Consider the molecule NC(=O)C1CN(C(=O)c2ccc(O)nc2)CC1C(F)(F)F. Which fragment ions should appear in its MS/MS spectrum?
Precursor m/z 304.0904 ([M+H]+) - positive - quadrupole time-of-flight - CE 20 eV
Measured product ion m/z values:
{"mz_array": [122.0245, 166.0482, 183.0749, 304.0915],
 "intensity_array": [87, 3, 46, 100]}
CCS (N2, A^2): 165.7
